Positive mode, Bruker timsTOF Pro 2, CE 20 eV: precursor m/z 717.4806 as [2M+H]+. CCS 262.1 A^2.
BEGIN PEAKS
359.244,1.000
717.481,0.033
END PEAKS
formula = C20H30N4O2
fragments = 359.244 C20H31N4O2+
